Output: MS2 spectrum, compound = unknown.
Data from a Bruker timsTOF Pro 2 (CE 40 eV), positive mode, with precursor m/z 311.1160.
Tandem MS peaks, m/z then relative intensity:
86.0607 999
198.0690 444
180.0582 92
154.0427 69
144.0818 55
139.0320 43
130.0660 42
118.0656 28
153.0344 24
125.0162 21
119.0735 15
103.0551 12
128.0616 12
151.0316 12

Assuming [M+H]+, subtracting the adduct gives 311.1160 - 1.0073 = 310.1087 Da for the neutral.
Taking C15H19ClN2O3 from the 45 candidates at 10 ppm (+1.0 ppm error, RDBE 7).
Annotated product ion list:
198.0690 C10H13ClNO+, loss of C5H7NO2
180.0582 C10H11ClN+, loss of C5H9NO3
154.0427 C8H9ClN+, loss of C7H11NO3
144.0818 C10H10N+, loss of C5H10ClNO3
86.0607 C4H8NO+, loss of C11H12ClNO2
Everything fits O=C(C1COCCN1)N1CCOC(c2ccccc2Cl)C1, a C15H19ClN2O3 molecule.
